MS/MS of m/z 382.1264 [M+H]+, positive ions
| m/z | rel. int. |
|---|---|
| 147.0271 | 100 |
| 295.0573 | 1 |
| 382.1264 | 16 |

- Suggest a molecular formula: C17H23N3O3S2
- Predicted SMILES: O=S(=O)(N1CCOCC1)N1CCN(Cc2cc3ccccc3s2)CC1
- So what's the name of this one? 4-({4-[(1-benzothiophen-2-yl)methyl]piperazin-1-yl}sulfonyl)morpholine
- MS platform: Bruker timsTOF Pro 2
- CE: 20 eV
- CCS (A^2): 190.1
